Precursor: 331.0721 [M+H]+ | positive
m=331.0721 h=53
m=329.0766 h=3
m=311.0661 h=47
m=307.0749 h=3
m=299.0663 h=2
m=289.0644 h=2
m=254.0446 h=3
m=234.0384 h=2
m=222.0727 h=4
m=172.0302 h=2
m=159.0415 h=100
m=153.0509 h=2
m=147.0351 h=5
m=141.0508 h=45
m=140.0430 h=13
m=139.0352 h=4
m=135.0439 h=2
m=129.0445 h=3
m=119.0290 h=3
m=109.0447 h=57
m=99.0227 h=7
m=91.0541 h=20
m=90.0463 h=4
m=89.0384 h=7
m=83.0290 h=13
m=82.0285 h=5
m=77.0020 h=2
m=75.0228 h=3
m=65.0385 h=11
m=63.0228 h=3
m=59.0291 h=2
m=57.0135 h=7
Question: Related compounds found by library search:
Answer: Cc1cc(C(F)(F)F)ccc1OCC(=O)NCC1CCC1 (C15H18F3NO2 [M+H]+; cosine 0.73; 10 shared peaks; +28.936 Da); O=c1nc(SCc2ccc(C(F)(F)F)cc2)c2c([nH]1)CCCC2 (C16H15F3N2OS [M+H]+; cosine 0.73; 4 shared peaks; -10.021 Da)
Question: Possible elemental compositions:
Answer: C14H13F3N2O2S (-0.5 ppm), C7H13F3N8S2 (-2.6 ppm), C18H15ClO4 (-3.2 ppm), C10H17Cl2FN4O3 (-4.1 ppm); 51 CHNOPSFCl formulas within 5 ppm
Question: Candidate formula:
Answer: C14H13F3N2O2S
Question: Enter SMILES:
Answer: Cn1c(SCc2cccc(C(F)(F)F)c2)cc(=O)n(C)c1=O
Question: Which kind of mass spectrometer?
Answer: Orbitrap ID-X, MSn scans merged into one pseudo-MS2
Question: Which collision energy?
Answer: stepped or merged NCE 20/30/40/60
